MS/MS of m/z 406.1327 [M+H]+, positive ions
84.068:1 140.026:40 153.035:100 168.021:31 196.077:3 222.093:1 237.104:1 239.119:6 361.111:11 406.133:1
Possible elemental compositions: C20H21ClFN3O3 (-0.3 ppm), C14H29Cl2N3O4S (-0.4 ppm), C22H25Cl2NO2 (-2.0 ppm), C12H19N7O9 (+2.5 ppm), C17H28Cl2F3NS (-4.3 ppm); 76 CHNOPSFCl formulas within 5 ppm
Which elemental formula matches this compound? C20H21ClFN3O3
Write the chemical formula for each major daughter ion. 361.111 C19H19ClFN2O2+; 239.119 C12H16FN2O2+; 168.021 C8H7ClNO+; 153.035 C8H6FO2+; 140.026 C7H7ClN+
Predicted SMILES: C(N)(=O)C(c1ccc(Cl)cc1)N1CCN(C(=O)c2cc(F)ccc2OC)CC1
What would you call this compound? 2-(4-chlorophenyl)-2-[4-(5-fluoro-2-methoxybenzoyl)piperazin-1-yl]acetamide
Which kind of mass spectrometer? Orbitrap ID-X
Energy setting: 30% (normalized)
